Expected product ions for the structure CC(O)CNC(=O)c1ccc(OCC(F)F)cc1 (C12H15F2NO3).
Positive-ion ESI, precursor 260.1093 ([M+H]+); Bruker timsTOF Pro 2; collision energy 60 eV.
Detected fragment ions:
63.0237 4
64.0316 2
65.0392 3
74.0158 2
75.0237 6
77.0391 16
83.0298 100
89.0394 2
92.0263 83
95.0297 10
109.0452 40
111.0246 26
121.0290 15
127.0354 6
157.0467 2
185.0414 9
